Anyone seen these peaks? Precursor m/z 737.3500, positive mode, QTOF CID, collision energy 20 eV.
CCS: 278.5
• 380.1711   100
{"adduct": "[2M+Na]+", "formula": "C18H23N5O3"}
